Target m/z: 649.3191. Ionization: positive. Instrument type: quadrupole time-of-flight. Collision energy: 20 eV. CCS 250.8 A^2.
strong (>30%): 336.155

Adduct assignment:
[2M+Na]+
Candidate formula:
C15H19N7O
Major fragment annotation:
336.155 C15H19N7NaO+
